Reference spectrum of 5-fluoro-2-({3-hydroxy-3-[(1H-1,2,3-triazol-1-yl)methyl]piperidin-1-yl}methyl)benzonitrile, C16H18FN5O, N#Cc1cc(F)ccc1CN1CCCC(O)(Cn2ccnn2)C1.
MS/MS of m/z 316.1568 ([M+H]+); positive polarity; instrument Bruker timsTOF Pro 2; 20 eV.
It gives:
316.1572:1.00 [C16H19FN5O+] 229.1141:1.00 [C14H14FN2+] 247.1249:0.50 [C14H16FN2O+] 217.1143:0.33 [C13H14FN2+] 134.0407:0.28 [C8H5FN+]
177.0829:0.09 [C10H10FN2+] 298.1472:0.06 [C16H17FN5+] 175.0673:0.05 [C10H8FN2+] 163.0675:0.05 [C9H8FN2+] 95.0738:0.04
231.1295:0.03 [C14H16FN2+] 151.0673:0.02 [C8H8FN2+]
Ion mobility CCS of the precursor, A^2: 167.3
